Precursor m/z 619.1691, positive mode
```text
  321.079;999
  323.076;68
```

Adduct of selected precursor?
[2M+Na]+
Assigned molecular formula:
C12H15FN4O2S
Instrument:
Bruker timsTOF Pro 2
CE:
20 eV
Collision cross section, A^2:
251.3
